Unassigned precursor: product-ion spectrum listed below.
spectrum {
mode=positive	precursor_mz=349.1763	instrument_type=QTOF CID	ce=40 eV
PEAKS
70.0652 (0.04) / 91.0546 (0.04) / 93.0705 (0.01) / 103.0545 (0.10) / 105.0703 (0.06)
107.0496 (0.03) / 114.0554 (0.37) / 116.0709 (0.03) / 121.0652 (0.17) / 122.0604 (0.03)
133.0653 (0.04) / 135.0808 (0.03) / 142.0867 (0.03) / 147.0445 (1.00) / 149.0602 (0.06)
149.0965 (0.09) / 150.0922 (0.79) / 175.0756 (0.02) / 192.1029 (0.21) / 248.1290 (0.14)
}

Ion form [M+H]+; neutral M computed as 349.1763 - 1.0073 = 348.1690.
Formula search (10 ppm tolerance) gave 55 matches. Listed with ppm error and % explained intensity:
C18H24N2O5 +1.4 ppm, 100%
C16H21FN6O2 -5.7 ppm, 96%
C17H25N4O2P -7.1 ppm, 96%
The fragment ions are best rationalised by C18H24N2O5 (delta +1.4 ppm, RDBE 8).
Here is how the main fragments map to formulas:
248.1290 C14H18NO3+, loss of C4H7NO2
192.1029 C11H14NO2+, loss of C7H11NO3
150.0922 C9H12NO+, loss of C9H13NO4
149.0965 C10H13O+, loss of C8H12N2O4
149.0602 C9H9O2+, loss of C9H16N2O3
147.0445 C9H7O2+, loss of C9H18N2O3
121.0652 C8H9O+, loss of C10H16N2O4
114.0554 C5H8NO2+, loss of C13H17NO3
103.0545 C8H7+, loss of C10H18N2O5
Likely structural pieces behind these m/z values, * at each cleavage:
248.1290 *c1ccccc1C(*)CC(=O)N1CCCC1C(=O)O
192.1029 *C(NC(C)=O)c1ccccc1OCC
150.0922 *NC(*)c1ccccc1OCC
149.0965 *CC(*)c1ccccc1OCC
Result: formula C18H24N2O5, SMILES CCOc1ccccc1C(CC(=O)N1CCCC1C(=O)O)NC(C)=O
